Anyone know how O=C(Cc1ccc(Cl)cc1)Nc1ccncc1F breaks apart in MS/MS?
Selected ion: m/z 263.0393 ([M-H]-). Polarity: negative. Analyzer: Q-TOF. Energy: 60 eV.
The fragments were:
mz,intensity
111.0364,100
119.0243,17
157.0421,10
91.0294,10
150.0144,7
89.0136,6
102.0353,5
103.0297,4
150.0091,4
CCS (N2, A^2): 158.9
